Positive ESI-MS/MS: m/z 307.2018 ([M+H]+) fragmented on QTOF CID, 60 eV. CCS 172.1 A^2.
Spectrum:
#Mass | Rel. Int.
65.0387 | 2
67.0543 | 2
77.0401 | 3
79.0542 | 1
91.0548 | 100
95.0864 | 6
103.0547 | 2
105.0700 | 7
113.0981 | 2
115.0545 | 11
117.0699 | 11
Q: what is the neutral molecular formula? C17H26N2O3
Proposed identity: 3-[(2S)-1-hydroxy-3-phenylpropan-2-yl]-1-[1-(oxan-4-yl)ethyl]urea
2D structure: CC(NC(=O)NC(CO)Cc1ccccc1)C1CCOCC1
